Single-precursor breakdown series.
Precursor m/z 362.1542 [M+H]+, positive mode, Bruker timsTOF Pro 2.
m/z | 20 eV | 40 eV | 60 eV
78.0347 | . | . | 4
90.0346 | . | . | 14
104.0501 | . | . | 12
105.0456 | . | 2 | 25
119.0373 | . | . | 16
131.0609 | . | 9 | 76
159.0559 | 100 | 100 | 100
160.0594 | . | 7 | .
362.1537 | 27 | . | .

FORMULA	C18H23N3O3S
SMILES	Cc1nc(C(=O)N2CCS(=O)(=O)C3(CCCCC3)C2)c2ccccn12
NAME	4-{3-methylimidazo[1,5-a]pyridine-1-carbonyl}-1lambda6-thia-4-azaspiro[5.5]undecane-1,1-dione
